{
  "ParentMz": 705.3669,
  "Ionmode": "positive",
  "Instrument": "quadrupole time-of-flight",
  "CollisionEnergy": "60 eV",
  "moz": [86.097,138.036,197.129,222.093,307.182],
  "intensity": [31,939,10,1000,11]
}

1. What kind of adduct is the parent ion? [2M+H]+
2. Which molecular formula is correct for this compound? C18H25FN2O4
3. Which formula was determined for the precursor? C36H51F2N4O8+
4. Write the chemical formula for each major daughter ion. 222.093 C12H13FNO2+, 86.097 C5H12N+
5. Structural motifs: carboxylic acid, amide, benzene ring, aryl fluoride
6. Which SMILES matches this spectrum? CCC(C)C(NC(=O)c1ccc(NC(=O)CC(C)C)c(F)c1)C(=O)O
7. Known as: (2S,3S)-2-{[3-fluoro-4-(3-methylbutanamido)phenyl]formamido}-3-methylpentanoic acid
